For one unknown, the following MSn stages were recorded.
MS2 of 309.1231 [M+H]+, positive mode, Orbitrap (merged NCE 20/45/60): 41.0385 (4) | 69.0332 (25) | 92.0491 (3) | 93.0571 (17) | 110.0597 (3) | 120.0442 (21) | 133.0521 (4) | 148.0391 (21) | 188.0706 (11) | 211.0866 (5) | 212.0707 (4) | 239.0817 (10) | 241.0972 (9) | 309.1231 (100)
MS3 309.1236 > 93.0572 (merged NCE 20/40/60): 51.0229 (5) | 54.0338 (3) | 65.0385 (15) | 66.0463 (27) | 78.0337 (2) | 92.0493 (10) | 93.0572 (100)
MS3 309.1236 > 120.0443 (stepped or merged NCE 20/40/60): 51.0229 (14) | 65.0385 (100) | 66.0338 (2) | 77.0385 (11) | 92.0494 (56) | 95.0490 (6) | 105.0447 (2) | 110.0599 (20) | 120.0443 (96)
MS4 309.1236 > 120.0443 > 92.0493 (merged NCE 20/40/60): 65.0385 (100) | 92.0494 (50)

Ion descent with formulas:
C18H17N2O3+ -(C12H10NO3)-> C6H7N+
C18H17N2O3+ -(C11H11NO2)-> C7H6NO+ -(CO)-> C6H6N+
Which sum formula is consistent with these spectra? C18H16N2O3. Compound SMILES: C1CC1C(=O)Nc1ccc2c(c1)C(=O)Nc1cc(C)ccc1O2.
